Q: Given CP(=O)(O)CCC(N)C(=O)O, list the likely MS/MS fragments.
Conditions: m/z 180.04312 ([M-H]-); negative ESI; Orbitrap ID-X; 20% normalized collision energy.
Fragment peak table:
[(76.97940, 0.04) CH2O2P-,(85.02912, 0.09) C4H5O2-,(94.98996, 0.20),(119.02638, 0.14) C4H8O2P-,(134.03737, 0.12) C4H9NO2P-,(135.02133, 0.08) C4H8O3P-,(136.05295, 0.17) C4H11NO2P-,(163.01653, 0.07) C5H8O4P-,(180.04277, 1.00) C5H11NO4P-]
